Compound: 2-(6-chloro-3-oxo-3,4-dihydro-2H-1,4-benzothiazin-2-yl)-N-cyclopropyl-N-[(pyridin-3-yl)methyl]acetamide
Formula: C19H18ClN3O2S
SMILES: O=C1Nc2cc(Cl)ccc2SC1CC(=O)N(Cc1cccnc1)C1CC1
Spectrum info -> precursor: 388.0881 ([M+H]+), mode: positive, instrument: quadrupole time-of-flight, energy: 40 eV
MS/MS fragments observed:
>30%: [197.9778 [C8H5ClNOS+]]
5-30%: [92.0503 [C6H6N+] / 132.0813 [C9H10N+] / 149.1077 [C9H13N2+] / 169.9829 [C7H5ClNS+] / 211.9934 [C9H7ClNOS+] / 221.9778 [C10H5ClNOS+] / 239.9884 [C10H7ClNO2S+]]
<5%: [94.0656 [C6H8N+] / 183.9986 [C8H7ClNS+]]
CCS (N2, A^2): 192.9
